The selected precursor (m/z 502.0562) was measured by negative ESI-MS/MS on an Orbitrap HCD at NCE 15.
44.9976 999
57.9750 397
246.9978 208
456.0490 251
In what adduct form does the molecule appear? [M+HCOO]-
Formula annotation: C18H17F2N3O5S2
Identify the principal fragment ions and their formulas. 456.0490 C18H16F2N3O5S2-
Neutral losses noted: CH2O2 (formic acid from the adduct) to 456.0490
Top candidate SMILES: COc1ccc(CN(c2ncns2)S(=O)(=O)c2cc(F)c(CO)cc2F)c(OC)c1
